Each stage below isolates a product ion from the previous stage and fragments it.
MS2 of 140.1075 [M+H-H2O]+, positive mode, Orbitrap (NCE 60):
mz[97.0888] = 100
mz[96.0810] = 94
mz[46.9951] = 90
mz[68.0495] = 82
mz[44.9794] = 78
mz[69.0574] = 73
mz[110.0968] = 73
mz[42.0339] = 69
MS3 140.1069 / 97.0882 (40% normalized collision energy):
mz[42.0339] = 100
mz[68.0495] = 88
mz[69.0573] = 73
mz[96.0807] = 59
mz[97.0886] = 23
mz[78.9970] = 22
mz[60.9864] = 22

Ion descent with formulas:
C8H14NO+, minus C2H3O gives C6H11N+
formula	C8H15NO2
smiles	CN1CCCC1CCC(=O)O
